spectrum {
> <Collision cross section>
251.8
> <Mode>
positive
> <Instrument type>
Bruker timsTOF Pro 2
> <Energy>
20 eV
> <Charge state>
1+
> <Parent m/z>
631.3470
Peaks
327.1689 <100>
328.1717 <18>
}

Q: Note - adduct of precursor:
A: [2M+Na]+
Q: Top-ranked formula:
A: C17H24N2O3
Q: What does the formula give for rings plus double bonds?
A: 7
